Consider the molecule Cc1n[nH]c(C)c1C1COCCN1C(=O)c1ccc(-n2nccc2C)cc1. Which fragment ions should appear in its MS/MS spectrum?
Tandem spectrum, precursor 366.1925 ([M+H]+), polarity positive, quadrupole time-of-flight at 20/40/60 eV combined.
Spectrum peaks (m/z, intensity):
minor, below 5%: 139.0872 [C7H11N2O+]; 156.0687 [C10H8N2+]
intermediate, 5-30%: 228.1138 [C13H14N3O+]; 157.0762 [C10H9N2+]; 116.0502 [C8H6N+]; 130.0658 [C9H8N+]
dominant, above 30% of base peak: 185.0717 [C11H9N2O+]; 366.1934 [C20H24N5O2+]
